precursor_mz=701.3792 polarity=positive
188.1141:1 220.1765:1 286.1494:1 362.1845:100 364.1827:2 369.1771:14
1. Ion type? [2M+Na]+
2. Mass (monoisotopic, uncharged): 339.1947
3. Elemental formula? C20H25N3O2
4. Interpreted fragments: 362.1845 C20H25N3NaO2+
5. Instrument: Bruker timsTOF Pro 2
6. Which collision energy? 60 eV
7. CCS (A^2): 248.1
